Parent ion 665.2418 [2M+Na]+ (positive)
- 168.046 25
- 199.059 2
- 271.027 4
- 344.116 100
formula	C14H19N5O2S
fragments	168.046 C6H11NNaOS+
smiles	COc1ccc(-n2cnnc2SCC(=O)N(C)C(C)C)cn1
instrument	Bruker timsTOF Pro 2
collision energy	60 eV
ccs	267.9
